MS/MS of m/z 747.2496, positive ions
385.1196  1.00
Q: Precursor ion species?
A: [2M+Na]+
Q: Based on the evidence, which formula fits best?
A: C18H22N2O4S
Q: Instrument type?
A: Bruker timsTOF Pro 2
Q: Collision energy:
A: 40 eV
Q: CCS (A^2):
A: 270.5
